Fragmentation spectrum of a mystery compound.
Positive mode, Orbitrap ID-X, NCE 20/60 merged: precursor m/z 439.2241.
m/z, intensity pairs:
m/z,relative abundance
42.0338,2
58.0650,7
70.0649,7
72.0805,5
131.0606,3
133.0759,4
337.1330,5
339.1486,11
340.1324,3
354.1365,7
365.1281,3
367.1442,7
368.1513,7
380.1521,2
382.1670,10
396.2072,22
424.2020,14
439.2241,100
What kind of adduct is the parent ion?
[M+H]+
Formula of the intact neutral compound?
C26H26N6O
SMILES:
C1CN(C)CCN1c1ccc2nc(-c3ccc4nc(-c5ccc(OC)cc5)[nH]c4c3)[nH]c2c1
